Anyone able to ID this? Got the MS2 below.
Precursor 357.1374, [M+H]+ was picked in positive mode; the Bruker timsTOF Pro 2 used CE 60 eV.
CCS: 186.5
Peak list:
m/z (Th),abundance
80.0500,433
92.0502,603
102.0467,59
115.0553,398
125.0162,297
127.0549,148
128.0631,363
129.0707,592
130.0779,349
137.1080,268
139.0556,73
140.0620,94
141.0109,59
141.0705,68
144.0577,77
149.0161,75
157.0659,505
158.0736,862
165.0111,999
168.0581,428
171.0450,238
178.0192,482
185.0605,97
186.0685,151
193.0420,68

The [M+H]+ assignment implies a neutral mass of 357.1374 - 1.0073 = 356.1301 Da.
Note: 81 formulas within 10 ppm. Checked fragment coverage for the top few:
C13H21ClN8S +0.8 ppm, 100%
C15H18F2N4O4 +1.4 ppm, 100%
C20H21ClN2O2 +2.7 ppm, 100%
No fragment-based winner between C20H21ClN2O2 and C13H21ClN8S; C20H21ClN2O2 is assigned (+2.7 ppm, RDBE 11).
Taking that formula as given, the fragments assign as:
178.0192 C10H7ClO+, loss of C10H15N2O
165.0111 C9H6ClO+, loss of C11H16N2O
157.0659 C11H9O+, loss of C9H13ClN2O
129.0707 C10H9+, loss of C10H13ClN2O2
92.0502 C6H6N+, loss of C14H16ClNO2
Candidate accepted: C1C(C(=O)N(CC)Cc2ccccn2)C12CCOc1ccc(Cl)cc12, C20H21ClN2O2.
